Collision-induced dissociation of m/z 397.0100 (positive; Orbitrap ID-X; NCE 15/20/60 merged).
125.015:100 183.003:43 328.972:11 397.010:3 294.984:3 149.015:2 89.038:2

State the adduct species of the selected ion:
[M+H]+
MolecularFormula:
C18H15Cl3N2S
Top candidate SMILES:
Clc1ccc(CSC(Cn2ccnc2)c2ccc(Cl)cc2Cl)cc1
